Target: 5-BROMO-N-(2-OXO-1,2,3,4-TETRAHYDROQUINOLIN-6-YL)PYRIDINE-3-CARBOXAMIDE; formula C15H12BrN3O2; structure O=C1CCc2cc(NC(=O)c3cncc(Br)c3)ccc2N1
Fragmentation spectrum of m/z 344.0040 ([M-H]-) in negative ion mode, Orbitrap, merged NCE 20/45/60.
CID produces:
Large, 30-100%: 78.9185	187.0507	344.0030
Medium, 5-30%: 155.9448
Small, 0-5%: 41.9982	143.0613	159.0561	185.0354
